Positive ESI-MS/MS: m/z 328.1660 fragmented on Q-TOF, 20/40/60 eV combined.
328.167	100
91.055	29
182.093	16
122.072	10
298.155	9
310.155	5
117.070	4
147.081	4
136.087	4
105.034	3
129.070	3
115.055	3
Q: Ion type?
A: [M+H]+
Q: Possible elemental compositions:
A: C11H27ClN5O2P (-1.1 ppm), C18H21N3O3 (+1.3 ppm), C13H21F4N3O2 (+5.3 ppm), C14H27ClFNO4 (-7.8 ppm), C15H25N3O3S (-9.0 ppm); 36 CHNOPSFCl formulas within 10 ppm
Q: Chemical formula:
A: C18H21N3O3
Q: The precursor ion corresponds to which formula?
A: C18H22N3O3+
Q: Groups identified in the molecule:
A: ester, methoxy, benzene ring
Q: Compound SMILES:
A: COC(=O)C1CCn2c(nnc2C2OCCC2c2ccccc2)C1
Q: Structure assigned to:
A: methyl 3-[(2S,3S)-3-phenyloxolan-2-yl]-5H,6H,7H,8H-[1,2,4]triazolo[4,3-a]pyridine-7-carboxylate
